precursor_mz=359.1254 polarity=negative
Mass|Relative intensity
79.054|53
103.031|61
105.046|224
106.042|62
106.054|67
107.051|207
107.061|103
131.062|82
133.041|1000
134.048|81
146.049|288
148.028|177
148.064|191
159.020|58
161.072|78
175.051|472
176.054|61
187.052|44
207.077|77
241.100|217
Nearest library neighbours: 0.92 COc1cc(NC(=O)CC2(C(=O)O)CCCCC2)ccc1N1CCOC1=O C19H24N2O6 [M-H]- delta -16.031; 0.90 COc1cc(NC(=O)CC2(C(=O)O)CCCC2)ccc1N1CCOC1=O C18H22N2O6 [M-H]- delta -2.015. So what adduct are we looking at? [M-H]-. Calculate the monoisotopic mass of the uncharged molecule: 360.1321. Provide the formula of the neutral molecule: C18H20N2O6. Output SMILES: COc1cc(NC(=O)C2CC=CCC2C(=O)O)ccc1N1CCOC1=O. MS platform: Bruker timsTOF Pro 2. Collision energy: 60 eV. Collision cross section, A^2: 192.8.
